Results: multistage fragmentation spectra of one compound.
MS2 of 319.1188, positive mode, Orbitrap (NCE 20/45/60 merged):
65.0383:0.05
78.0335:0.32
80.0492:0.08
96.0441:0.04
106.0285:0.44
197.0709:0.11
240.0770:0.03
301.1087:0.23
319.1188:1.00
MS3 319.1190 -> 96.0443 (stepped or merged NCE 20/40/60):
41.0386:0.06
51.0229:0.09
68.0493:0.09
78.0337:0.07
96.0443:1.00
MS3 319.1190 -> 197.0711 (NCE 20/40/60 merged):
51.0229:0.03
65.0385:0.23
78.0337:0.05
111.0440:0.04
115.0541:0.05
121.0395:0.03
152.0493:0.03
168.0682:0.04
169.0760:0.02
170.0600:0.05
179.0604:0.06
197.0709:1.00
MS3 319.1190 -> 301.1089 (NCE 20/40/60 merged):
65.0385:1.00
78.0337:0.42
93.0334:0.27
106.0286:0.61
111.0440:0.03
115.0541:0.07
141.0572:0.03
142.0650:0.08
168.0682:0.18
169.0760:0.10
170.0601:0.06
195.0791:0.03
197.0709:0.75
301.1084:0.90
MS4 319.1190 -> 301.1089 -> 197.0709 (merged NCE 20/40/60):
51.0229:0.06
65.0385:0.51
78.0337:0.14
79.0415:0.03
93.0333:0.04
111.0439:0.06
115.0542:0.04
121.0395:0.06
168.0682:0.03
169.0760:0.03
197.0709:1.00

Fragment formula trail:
C18H15N4O2+ -(C6H6N2O)-> C12H9N2O+
C18H15N4O2+ -(H2O)-> C18H13N4O+ -(C6H4N2)-> C12H9N2O+
ADDUCT	[M+H]+
FORMULA	C18H14N4O2
SMILES	O=C(Nc1ccccc1NC(=O)c1cccnc1)c1cccnc1
